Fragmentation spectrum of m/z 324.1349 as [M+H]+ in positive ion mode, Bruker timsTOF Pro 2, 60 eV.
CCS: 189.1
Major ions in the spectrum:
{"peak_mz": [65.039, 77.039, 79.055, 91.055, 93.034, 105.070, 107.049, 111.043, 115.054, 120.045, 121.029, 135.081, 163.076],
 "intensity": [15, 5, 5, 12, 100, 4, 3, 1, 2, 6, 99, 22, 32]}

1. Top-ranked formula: C18H17N3O3
2. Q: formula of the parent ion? C18H18N3O3+
3. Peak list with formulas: 163.076 C10H11O2+; 135.081 C9H11O+; 121.029 C7H5O2+; 93.034 C6H5O+; 65.039 C5H5+
4. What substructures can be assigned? amide; benzene ring
5. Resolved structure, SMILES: CCCOc1cccc(C(=O)Nc2ccc(-c3nnco3)cc2)c1
